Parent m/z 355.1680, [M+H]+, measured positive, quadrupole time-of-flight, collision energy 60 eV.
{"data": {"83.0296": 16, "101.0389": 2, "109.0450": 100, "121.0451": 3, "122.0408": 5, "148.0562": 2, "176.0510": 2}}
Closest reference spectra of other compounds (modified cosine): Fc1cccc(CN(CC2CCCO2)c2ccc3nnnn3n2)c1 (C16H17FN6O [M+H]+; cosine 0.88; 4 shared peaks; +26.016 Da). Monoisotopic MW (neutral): 354.1604. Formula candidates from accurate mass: C10H21ClF2N10 (0.0 ppm), C18H19FN6O (+0.8 ppm), C25H22O2 (-3.5 ppm), C17H24ClFN4O (-4.4 ppm), C14H28Cl2N4O2 (+5.1 ppm); 62 CHNOPSFCl formulas within 10 ppm. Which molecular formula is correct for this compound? C18H19FN6O. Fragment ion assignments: 109.0450 C7H6F+. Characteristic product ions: 109.0450 = fluorobenzyl. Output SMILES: O=C(c1cn(Cc2cccc(F)c2)nn1)N1CCCC1Cn1ccnc1. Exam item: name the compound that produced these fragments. 1-[(3-fluorophenyl)methyl]-4-{2-[(1H-imidazol-1-yl)methyl]pyrrolidine-1-carbonyl}-1H-1,2,3-triazole.
